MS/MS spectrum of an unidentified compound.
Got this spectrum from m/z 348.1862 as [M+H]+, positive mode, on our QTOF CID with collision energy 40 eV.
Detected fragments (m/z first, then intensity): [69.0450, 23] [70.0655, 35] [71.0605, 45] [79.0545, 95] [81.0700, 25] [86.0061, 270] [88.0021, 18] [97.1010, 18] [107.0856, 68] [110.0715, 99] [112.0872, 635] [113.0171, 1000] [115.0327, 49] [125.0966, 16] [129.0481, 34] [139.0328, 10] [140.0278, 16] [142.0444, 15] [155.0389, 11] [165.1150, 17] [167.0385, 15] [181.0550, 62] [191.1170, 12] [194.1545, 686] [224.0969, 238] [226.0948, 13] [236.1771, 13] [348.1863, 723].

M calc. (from [M+H]+): 348.1862 - 1.0073 = 347.1789 Da
The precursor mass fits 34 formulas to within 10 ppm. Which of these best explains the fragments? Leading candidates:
C14H26FN5O2S -0.6 ppm, 100%
C15H30N3O2PS -2.0 ppm, 98%
C16H30ClN3OS -2.6 ppm, 98%
C17H25N5OS +2.7 ppm, 99%
Rather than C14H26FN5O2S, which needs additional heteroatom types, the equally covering C17H25N5OS is selected (+2.7 ppm, RDBE 8).
Candidate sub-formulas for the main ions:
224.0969 C9H14N5S+, loss of C8H12O
194.1545 C12H20NO+, loss of C5H6N4S
181.0550 C7H9N4S+, loss of C10H17NO
107.0856 C8H11+, loss of C9H15N5OS
79.0545 C6H7+, loss of C11H19N5OS
70.0655 C4H8N+, loss of C13H18N4OS
Substructures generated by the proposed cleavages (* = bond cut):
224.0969 *N1CCN(c2nn3cc(C)nc3s2)CC1
194.1545 *CCN(CC*)C(=O)CCC1CCCC1
Here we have 3-cyclopentyl-1-(4-{6-methylimidazo[2,1-b][1,3,4]thiadiazol-2-yl}piperazin-1-yl)propan-1-one, C17H25N5OS, whose SMILES is s1c(N2CCN(C(=O)CCC3CCCC3)CC2)nn2cc(C)nc12.
